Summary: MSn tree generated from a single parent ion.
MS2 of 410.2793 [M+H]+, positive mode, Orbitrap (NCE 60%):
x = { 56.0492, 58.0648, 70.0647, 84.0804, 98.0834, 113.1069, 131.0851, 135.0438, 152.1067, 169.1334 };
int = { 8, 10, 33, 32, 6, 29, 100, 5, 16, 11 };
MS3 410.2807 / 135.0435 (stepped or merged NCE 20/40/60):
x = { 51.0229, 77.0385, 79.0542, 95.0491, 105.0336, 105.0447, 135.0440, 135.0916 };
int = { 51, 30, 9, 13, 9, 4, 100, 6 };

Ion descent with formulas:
C25H36N3O2+, minus C17H29N3 gives C8H7O2+
formula	C25H35N3O2
smiles	CN1CCN(CC#CCOC2CCN(C(=O)C3CCCc4ccccc43)CC2)CC1
